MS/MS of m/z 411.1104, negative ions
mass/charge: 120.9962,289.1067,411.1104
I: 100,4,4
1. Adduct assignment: [M-H]-
2. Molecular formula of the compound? C19H24O8S
3. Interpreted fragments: 289.1067 C16H17O5-; 120.9962 C3H5O3S-
4. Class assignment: Phenylpropanoids and polyketides > Macrolides and analogues
5. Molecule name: Sumalarin C
6. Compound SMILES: CC1CCCC(SCC(O)C(=O)O)CC(=O)c2c(O)cc(O)cc2CC(=O)O1
7. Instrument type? Orbitrap ID-X
8. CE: stepped or merged NCE 15/20/60
